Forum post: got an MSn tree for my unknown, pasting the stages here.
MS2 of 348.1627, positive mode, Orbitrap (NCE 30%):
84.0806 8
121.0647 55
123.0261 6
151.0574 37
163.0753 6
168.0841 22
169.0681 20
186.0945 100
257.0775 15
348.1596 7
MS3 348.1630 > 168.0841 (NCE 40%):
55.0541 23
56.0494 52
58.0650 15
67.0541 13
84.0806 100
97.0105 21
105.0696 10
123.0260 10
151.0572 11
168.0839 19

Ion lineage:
C19H26NO3S+ -(C10H12O3)-> C9H14NS+
1. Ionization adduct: [M+H]+
2. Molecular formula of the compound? C19H25NO3S
3. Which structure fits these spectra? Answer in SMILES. COc1ccc(CCC(=O)NCCC(CCO)c2cccs2)cc1
